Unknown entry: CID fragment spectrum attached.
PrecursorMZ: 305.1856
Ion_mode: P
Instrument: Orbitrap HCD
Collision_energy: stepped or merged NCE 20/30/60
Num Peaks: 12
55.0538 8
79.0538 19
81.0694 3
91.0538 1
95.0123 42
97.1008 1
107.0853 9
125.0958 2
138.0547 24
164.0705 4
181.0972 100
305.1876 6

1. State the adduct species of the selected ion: [M+H]+
2. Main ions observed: 181.0972 C9H13N2O2+; 164.0705 C9H10NO2+; 138.0547 C7H8NO2+; 107.0853 C8H11+; 95.0123 C5H3O2+; 81.0694 C6H9+; 79.0538 C6H7+; 55.0538 C4H7+
3. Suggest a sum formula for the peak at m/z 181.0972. C9H13N2O2+
4. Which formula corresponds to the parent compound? C17H24N2O3
5. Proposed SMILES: O=C(CCC1CCCC1)N1CCN(C(=O)c2ccco2)CC1
